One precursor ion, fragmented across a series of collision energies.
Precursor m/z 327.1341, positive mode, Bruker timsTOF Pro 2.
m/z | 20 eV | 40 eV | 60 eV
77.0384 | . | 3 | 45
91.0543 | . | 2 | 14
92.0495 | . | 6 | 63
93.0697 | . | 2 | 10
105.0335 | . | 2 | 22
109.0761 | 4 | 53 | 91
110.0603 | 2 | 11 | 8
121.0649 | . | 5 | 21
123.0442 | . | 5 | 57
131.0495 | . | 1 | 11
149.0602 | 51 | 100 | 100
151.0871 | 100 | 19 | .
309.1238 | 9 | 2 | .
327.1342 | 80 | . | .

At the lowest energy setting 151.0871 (C8H11N2O+) is the base peak; at the highest, 149.0602 (C9H9O2+) is.
{"adduct": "[M+H]+", "fragments": "151.0871 C8H11N2O+; 149.0602 C9H9O2+; 131.0495 C9H7O+; 123.0442 C7H7O2+; 121.0649 C8H9O+; 109.0761 C6H9N2+; 105.0335 C7H5O+; 92.0495 C6H6N+", "formula": "C18H18N2O4", "smiles": "CC(=O)Nc1cccc(NC(=O)Cc2ccc3c(c2)OCCO3)c1"}
